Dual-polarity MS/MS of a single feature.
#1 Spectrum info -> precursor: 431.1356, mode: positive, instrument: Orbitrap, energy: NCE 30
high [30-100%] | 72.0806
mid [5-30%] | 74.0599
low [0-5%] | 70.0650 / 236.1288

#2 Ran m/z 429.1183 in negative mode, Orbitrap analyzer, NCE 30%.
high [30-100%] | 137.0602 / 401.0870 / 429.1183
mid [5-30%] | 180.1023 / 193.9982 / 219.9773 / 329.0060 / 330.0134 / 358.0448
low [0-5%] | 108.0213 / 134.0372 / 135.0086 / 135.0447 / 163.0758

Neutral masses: 430.1283 from 431.1356 as [M+H]+, 430.1256 from 429.1183 as [M-H]-.
formula: C20H22ClF3N2O3
fragments: from the [M-H]- precursor, 401.0870 C18H17ClF3N2O3-, 219.9773 C8H2ClF3NO-, 193.9982 C7H4ClF3N-, 180.1023 C10H14NO2-, 137.0602 C8H9O2-
smiles: c1cc(OCC)c(C(=O)Nc2ccc(Cl)c(C(F)(F)F)c2)c(OCCN(C)C)c1
